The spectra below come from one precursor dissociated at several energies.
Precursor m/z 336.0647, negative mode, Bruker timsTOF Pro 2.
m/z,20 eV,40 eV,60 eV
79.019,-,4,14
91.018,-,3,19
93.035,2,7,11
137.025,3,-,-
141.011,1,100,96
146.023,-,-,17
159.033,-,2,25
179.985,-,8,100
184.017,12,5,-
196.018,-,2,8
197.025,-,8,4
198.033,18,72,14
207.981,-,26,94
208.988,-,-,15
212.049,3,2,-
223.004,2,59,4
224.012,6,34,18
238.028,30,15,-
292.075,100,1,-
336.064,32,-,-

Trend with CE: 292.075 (C15H15ClNO3-) dominant early, 179.985 (C8H3ClNO2-) dominant late.
What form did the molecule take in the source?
[M-H]-
Assign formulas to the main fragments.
292.075 C15H15ClNO3-; 198.033 C9H9ClNO2-; 184.017 C8H7ClNO2-; 179.985 C8H3ClNO2-; 159.033 C9H5NO2-; 141.011 C7H6ClO-; 93.035 C6H5O-; 91.018 C6H3O-
What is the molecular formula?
C16H16ClNO5
SMILES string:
COc1cc(C(=O)N(C)Cc2cc(C(=O)O)c(C)o2)ccc1Cl
